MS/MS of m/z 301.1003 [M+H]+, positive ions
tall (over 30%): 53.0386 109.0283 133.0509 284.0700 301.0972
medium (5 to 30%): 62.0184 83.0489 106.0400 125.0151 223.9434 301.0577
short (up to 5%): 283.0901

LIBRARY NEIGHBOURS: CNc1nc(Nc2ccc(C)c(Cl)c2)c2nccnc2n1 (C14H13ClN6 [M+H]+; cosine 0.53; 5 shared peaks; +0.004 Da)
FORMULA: C16H16N2O2S
FRAGMENTS: 283.0901 C16H15N2OS+, 109.0283 C6H5O2+, 83.0489 C5H7O+, 53.0386 C4H5+
GROUPS: amide; nitrile; furan; thiophene
SMILES: Cc1ccc(C(=O)Nc2sc3c(c2C#N)CCC(C)C3)o1
NAME: N-(3-cyano-6-methyl-4,5,6,7-tetrahydro-1-benzothiophen-2-yl)-5-methylfuran-2-carboxamide
INSTRUMENT: Orbitrap ID-X, MSn scans merged into one pseudo-MS2
COLLISION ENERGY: merged NCE 20/40/45/60
